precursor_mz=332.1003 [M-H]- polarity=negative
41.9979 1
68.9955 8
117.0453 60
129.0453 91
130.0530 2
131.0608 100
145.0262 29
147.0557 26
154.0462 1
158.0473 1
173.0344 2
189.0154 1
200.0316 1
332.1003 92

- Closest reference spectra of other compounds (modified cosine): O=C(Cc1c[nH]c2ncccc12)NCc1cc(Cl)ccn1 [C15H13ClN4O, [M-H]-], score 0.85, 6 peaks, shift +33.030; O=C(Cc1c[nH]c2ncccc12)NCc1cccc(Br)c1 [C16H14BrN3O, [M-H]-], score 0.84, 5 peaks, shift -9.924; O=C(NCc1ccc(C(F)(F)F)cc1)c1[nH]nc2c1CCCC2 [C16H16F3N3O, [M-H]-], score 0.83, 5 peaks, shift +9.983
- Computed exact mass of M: 333.1089
- Candidate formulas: C10H20FNO10 (+1.4 ppm), C7H12F5N9O (-2.8 ppm), C17H20ClN3S (+2.8 ppm), C10H19F3N3O4P (+3.1 ppm), C17H14F3N3O (-4.0 ppm); 35 CHNOPSFCl formulas within 5 ppm
- Molecular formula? C17H14F3N3O
- Annotate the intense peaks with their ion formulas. 131.0608 C8H7N2-, 129.0453 C8H5N2-, 117.0453 C7H5N2-
- Number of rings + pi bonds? 11
- Groups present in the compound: amide, benzene ring, pyridine, trifluoromethyl
- What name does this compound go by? 2-{1H-PYRROLO[2,3-B]PYRIDIN-3-YL}-N-{[4-(TRIFLUOROMETHYL)PHENYL]METHYL}ACETAMIDE
- Connectivity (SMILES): FC(F)(F)c1ccc(CNC(=O)Cc2c[nH]c3ncccc23)cc1
- MS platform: Orbitrap ID-X, MSn scans merged into one pseudo-MS2
- Collision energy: merged NCE 20/40/45/60
